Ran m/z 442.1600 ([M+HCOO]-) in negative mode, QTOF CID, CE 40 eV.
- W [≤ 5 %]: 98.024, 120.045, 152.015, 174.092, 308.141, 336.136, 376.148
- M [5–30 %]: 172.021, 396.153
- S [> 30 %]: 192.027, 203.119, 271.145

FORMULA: C19H22F3N3O3
RDBE: 9
NAME: N-{1-[5-oxo-1-(2,2,2-trifluoroethyl)pyrrolidine-3-carbonyl]piperidin-4-yl}benzamide
SMILES: O=C(NC1CCN(C(=O)C2CC(=O)N(CC(F)(F)F)C2)CC1)c1ccccc1
